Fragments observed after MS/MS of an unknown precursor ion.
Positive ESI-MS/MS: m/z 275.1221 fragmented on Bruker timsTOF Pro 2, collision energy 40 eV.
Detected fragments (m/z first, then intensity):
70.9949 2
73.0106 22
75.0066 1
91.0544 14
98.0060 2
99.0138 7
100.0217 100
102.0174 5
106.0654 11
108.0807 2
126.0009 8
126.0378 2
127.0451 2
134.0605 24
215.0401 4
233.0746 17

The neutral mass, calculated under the [M+H]+ assumption, is 275.1221 - 1.0073 = 274.1148 Da.
How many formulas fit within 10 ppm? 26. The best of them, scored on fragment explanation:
C12H19FN2O2S -1.1 ppm, 87%
C15H18N2OS +3.1 ppm, 96%
C10H18F4N2S +7.8 ppm, 60%
C8H15FN8S +8.7 ppm, 73%
C12H22N2OS2 -9.2 ppm, 76%
The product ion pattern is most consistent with C15H18N2OS (mass error +3.1 ppm, RDBE 8).
Interpreting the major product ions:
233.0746 C12H13N2OS+, loss of propene (C3H6)
215.0401 C12H9NOS+, loss of C3H10N
134.0605 C8H8NO+, loss of C7H11NS
126.0009 C5H4NOS+, loss of C10H15N
106.0654 C7H8N+, loss of C8H11NOS
100.0217 C4H6NS+, loss of C11H13NO
99.0138 C4H5NS+, loss of C11H14NO
91.0544 C7H7+, loss of C8H12N2OS
The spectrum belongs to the C15H18N2OS compound Cc1ccccc1N(C(=O)c1scnc1C)C(C)C.
